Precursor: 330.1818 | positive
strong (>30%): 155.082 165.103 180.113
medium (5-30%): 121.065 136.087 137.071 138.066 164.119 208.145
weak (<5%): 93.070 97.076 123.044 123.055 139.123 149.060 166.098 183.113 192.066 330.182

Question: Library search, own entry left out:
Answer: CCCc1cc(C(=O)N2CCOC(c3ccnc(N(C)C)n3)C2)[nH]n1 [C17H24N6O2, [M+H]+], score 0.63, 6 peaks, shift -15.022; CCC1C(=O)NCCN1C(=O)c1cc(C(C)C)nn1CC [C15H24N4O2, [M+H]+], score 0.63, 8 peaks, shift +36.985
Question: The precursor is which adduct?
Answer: [M+H]+
Question: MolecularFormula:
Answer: C18H23N3O3
Question: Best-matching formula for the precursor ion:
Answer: C18H24N3O3+
Question: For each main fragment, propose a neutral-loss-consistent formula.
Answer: 180.113 C9H14N3O+, 165.103 C9H13N2O+, 136.087 C7H10N3+
Question: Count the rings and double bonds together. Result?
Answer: 9
Question: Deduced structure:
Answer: CCn1nc(C(C)C)cc1C(=O)N1CCOc2cc(O)ccc2C1
Question: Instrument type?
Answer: Orbitrap ID-X
Question: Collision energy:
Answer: NCE 45
